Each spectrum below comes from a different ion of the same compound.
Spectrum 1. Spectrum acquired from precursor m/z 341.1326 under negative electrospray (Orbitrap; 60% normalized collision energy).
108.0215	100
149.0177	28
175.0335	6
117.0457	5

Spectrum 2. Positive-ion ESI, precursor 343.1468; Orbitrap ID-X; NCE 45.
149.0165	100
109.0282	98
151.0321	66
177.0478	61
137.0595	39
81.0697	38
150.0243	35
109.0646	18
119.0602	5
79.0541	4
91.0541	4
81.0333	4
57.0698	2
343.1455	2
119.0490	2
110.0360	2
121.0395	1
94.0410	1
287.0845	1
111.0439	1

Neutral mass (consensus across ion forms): 342.1399 from 341.1326 as [M-H]-, 342.1395 from 343.1468 as [M+H]+
What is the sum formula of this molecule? C19H22N2O2S. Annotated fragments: from the [M+H]+ precursor, 177.0478 C9H9N2S+; 151.0321 C7H7N2S+; 149.0165 C7H5N2S+; 137.0595 C8H9O2+; 109.0282 C6H5O2+. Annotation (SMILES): CCC(C)Oc1ccc(OCCSc2nc3ccccc3[nH]2)cc1.
